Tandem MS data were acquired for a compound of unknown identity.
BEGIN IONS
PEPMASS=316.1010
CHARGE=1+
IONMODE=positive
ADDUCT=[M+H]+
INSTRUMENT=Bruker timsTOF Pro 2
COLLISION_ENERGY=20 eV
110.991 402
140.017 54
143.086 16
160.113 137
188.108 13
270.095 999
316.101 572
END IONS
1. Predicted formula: C17H17NO3S
2. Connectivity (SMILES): c1ccc(C2(C(=O)O)CCN(C(=O)c3cccs3)CC2)cc1
